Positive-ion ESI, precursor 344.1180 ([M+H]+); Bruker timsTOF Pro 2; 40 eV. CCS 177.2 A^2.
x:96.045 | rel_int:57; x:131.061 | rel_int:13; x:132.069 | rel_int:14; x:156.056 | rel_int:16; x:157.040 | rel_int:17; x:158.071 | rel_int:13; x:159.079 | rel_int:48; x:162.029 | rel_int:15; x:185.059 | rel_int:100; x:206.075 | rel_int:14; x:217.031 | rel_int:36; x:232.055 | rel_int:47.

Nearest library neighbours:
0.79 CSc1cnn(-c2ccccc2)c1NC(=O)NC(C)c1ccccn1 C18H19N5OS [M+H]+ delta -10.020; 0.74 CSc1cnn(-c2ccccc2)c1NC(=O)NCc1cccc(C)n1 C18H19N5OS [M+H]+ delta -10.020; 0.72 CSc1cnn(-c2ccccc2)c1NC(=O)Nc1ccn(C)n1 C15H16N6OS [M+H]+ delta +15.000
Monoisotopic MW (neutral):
343.1103
MolecularFormula:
C16H17N5O2S
Give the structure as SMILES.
CSc1cnn(-c2ccccc2)c1NC(=O)NCc1ncoc1C
Common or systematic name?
1-[(5-methyl-1,3-oxazol-4-yl)methyl]-3-[4-(methylsulfanyl)-1-phenyl-1H-pyrazol-5-yl]urea
